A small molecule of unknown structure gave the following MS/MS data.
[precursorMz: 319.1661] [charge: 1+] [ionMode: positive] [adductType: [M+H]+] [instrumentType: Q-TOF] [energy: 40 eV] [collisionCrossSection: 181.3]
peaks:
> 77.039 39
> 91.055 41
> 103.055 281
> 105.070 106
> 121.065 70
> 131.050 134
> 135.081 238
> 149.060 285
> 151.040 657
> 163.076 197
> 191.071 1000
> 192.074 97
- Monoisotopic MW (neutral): 318.1580
- What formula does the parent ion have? C17H23N2O4+
- Formula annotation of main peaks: 191.071 C11H11O3+, 151.040 C8H7O3+, 149.060 C9H9O2+
- Label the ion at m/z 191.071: C11H11O3+
- What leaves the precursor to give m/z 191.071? C6H12N2O
- Informative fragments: 77.039 = phenyl
- Which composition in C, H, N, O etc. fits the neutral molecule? C17H22N2O4
- How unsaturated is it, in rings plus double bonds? 8
- Structural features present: amide; lactam; methoxy; benzene ring
- What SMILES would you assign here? COc1cc(OC2CC2)ccc1C(=O)NC1CCC(=O)NC1C
